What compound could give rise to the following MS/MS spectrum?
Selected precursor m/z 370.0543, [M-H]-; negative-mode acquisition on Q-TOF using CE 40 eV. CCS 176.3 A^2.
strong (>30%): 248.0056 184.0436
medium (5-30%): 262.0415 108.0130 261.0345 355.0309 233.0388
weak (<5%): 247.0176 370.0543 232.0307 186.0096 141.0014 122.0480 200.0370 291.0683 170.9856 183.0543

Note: [M-H]- assumed; M = 370.0543 + 1.0073 = 371.0616 Da.
Mass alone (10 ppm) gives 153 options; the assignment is C14H17N3O5S2, error +1.7 ppm, RDBE 8.
Product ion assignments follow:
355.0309 C13H13N3O5S2-, loss of a methyl radical (CH3)
262.0415 C12H10N2O3S-, loss of C2H6NO2S
261.0345 C12H9N2O3S-, loss of C2H7NO2S
248.0056 C8H10NO4S2-, loss of C6H6N2O
233.0388 C11H9N2O2S-, loss of C3H7NO3S
184.0436 C8H10NO2S-, loss of C6H6N2O3S
108.0130 C2H6NO2S-, loss of C12H10N2O3S
Fragment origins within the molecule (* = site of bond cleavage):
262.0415 *c1cccc(S(=O)(=O)Nc2ccc(OC)nc2)c1
261.0345 *c1cccc(S(=O)(=O)Nc2ccc(OC)nc2)c1
248.0056 *S(=O)(=O)c1cccc(S(=O)(=O)N(C)C)c1
233.0388 *c1cccc(S(=O)(=O)Nc2ccc(*)nc2)c1
Compound: COc1ccc(NS(=O)(=O)c2cccc(S(=O)(=O)N(C)C)c2)cn1; Formula: C14H17N3O5S2
